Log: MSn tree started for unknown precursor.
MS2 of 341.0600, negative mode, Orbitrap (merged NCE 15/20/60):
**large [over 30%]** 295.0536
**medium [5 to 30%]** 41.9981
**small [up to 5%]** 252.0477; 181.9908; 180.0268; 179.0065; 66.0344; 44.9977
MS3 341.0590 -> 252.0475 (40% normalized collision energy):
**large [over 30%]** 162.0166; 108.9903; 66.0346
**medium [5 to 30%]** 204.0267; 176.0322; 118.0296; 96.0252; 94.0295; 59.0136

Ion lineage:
C11H12F3N2O7- -(C2H3NO3)-> C9H9F3NO4-
{"adduct": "[M+HCOO]-", "formula": "C10H11F3N2O5", "class": "Pyrimidine 2-deoxyribonucleosides", "name": "Trifluridine", "smiles": "c1(C(F)(F)F)cn(C2CC(O)C(CO)O2)c(=O)[nH]c1=O"}
